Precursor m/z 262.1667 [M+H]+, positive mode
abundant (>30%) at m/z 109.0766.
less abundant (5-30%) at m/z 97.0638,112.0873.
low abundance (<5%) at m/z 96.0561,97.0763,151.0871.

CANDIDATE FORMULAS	C13H19N5O (+1.8 ppm), C13H27NS2 (+3.6 ppm), C11H24N3O2P (-4.6 ppm), C8H19F4N5 (+6.8 ppm); 7 CHNOPSFCl formulas within 10 ppm
FORMULA	C13H19N5O
FRAGMENTS	112.0873 C5H10N3+; 109.0766 C6H9N2+
SMILES	Cc1c(CCC(=O)N(C)c2ccn(C)n2)cnn1C
NAME	3-(1,5-dimethyl-1H-pyrazol-4-yl)-N-methyl-N-(1-methyl-1H-pyrazol-3-yl)propanamide
INSTRUMENT	Bruker timsTOF Pro 2
COLLISION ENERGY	40 eV
CCS	164.0
